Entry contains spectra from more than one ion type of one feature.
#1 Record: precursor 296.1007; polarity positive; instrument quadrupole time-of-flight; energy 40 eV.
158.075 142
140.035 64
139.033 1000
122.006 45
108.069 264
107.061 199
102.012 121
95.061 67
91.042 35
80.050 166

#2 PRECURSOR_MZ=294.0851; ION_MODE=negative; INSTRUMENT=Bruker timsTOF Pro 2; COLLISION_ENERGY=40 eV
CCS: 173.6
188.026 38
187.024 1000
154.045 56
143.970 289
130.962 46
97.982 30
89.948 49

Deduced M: 295.0934 from 296.1007 as [M+H]+, 295.0924 from 294.0851 as [M-H]-.
1. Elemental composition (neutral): C12H17N5S2
2. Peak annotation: from the [M+H]+ precursor, 158.075 C6H12N3S+, 139.033 C6H7N2S+, 108.069 C6H8N2+, 107.061 C6H7N2+, 80.050 C5H6N+
3. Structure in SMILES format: CC(C)CNc1nnc(SCc2cccc(N)n2)s1
